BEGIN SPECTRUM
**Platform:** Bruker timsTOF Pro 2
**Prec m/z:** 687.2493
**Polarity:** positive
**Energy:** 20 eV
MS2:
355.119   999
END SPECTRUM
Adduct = [2M+Na]+
Neutral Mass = 332.1292
Formula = C18H21ClN2O2
